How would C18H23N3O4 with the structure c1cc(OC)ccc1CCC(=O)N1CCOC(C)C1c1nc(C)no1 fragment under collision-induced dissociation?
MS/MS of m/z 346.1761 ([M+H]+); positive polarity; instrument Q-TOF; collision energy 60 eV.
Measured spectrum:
> 77.0399 ... 7 "C6H5+"
> 78.0474 ... 5 "C6H6+"
> 82.0663 ... 6 "C5H8N+"
> 91.0554 ... 7 "C7H7+"
> 100.0765 ... 32 "C5H10NO+"
> 121.0656 ... 100 "C8H9O+"
